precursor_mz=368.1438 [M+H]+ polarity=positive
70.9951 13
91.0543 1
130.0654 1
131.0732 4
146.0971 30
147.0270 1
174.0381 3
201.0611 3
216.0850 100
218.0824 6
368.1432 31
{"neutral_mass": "367.1354", "formula": "C20H21N3O2S", "rdbe": "12", "groups": "amide, benzene ring, pyridine, thiazole", "smiles": "CNC(=O)c1ccc(=O)n(Cc2csc(-c3ccc(C(C)C)cc3)n2)c1", "instrument": "Bruker timsTOF Pro 2", "collision_energy": "stepped 20/40/60 eV", "ccs": "197.1"}
